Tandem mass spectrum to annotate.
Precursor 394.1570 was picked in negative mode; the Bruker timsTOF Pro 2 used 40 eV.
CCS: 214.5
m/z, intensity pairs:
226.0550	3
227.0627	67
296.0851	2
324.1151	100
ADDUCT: [M-H]-
FORMULA: C22H22FN3O3
SMILES: CC(C)C(=O)N1CCCC1C(=O)Nc1ccc2nc(-c3ccc(F)cc3)oc2c1
